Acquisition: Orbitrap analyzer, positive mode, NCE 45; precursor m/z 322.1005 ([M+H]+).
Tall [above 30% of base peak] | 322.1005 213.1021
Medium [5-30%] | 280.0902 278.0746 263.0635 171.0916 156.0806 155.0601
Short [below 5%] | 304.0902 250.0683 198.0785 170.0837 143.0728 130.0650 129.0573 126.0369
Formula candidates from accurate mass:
C10H16F5N3OS (-0.6 ppm), C18H15N3OS (-1.1 ppm), C7H15ClF3N7O2 (+1.4 ppm), C8H21FN3O5PS (+2.7 ppm), C15H16FN3O2S (-4.7 ppm); 29 CHNOPSFCl formulas within 5 ppm
Formula:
C18H15N3OS
Functional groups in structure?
amide; benzene ring; pyridine; thiophene
Q: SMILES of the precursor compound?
CC(=O)N1N=C(c2cccs2)CC1c1ccc2ncccc2c1
